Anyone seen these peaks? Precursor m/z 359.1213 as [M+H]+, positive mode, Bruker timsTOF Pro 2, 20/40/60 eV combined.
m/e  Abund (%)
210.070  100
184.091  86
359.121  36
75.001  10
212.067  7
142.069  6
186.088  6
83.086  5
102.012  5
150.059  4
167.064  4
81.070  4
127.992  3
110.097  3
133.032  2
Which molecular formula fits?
C14H22N4O3S2
Label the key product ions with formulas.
210.070 C9H12N3OS+, 184.091 C8H14N3S+, 83.086 C6H11+
Give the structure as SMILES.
C1CC(NC(=O)Nc2nnc(C3CCCCC3)s2)CCS1(=O)=O
Which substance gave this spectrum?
3-(5-cyclohexyl-1,3,4-thiadiazol-2-yl)-1-(1,1-dioxo-1lambda6-thian-4-yl)urea
